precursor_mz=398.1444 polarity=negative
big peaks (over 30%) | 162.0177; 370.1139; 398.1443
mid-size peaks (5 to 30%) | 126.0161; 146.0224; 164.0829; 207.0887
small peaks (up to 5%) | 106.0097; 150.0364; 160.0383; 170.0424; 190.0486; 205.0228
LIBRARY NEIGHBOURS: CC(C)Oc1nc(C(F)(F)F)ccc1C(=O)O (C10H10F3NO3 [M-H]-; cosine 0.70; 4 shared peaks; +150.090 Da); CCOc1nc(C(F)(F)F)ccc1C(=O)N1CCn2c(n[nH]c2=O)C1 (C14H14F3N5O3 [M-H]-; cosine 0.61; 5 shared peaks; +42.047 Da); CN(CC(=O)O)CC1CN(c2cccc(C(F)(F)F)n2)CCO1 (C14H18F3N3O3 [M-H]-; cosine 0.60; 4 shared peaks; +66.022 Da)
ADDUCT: [M-H]-
FORMULA: C17H20F3N5O3
PRECURSOR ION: C17H19F3N5O3-
NEUTRAL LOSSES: C2H4 (ethylene) to 370.1139
SMILES: CCOc1nc(C(F)(F)F)ccc1C(=O)NC1CCc2nc(COC)nn2C1
INSTRUMENT: Bruker timsTOF Pro 2
COLLISION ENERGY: 20/40/60 eV combined
CCS: 196.0
